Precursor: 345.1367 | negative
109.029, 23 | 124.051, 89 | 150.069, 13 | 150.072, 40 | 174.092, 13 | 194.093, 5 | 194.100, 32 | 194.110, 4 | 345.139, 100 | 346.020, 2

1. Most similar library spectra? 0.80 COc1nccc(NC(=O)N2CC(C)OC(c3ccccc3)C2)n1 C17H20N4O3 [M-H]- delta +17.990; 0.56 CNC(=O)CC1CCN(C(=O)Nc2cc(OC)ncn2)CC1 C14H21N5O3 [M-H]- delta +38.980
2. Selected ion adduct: [M-H]-
3. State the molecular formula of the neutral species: C17H19FN4O3
4. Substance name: 2-(4-fluorophenyl)-N-(6-methoxypyrimidin-4-yl)-6-methylmorpholine-4-carboxamide
5. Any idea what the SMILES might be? COc1cc(NC(=O)N2CC(C)OC(c3ccc(F)cc3)C2)ncn1
6. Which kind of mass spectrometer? Bruker timsTOF Pro 2
7. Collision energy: 20 eV
8. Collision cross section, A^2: 198.9
